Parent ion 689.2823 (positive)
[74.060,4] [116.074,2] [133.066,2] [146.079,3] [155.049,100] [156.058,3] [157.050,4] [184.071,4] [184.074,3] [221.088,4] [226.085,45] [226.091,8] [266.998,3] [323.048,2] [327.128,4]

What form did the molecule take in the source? [2M+H]+. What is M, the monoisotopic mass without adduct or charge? 344.1372. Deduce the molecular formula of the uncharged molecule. C18H20N2O5. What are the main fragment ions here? 226.085 C14H12NO2+, 157.050 C7H9O4+, 155.049 C11H7O+, 74.060 C3H8NO+. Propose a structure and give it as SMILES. c1ccc2ccc(C(=O)NCCC(=O)NC(COC)C(=O)O)cc2c1. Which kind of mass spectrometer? Bruker timsTOF Pro 2. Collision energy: 60 eV. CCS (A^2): 238.2.
